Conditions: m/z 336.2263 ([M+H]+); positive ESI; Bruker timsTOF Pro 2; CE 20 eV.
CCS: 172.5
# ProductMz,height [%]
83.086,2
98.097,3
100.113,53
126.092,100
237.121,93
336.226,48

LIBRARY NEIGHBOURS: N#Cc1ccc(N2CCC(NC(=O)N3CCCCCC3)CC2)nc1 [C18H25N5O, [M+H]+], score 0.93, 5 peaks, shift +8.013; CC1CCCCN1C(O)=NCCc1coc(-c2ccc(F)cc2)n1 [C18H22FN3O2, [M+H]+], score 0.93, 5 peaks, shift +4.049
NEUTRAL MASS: 335.2184
FORMULA: C16H28F3N3O
FRAGMENTS: 237.121 C10H16F3N2O+, 126.092 C7H12NO+, 100.113 C6H14N+
SMILES: CC1CCCCN1C(=O)NCCC1CCN(CC(F)(F)F)CC1
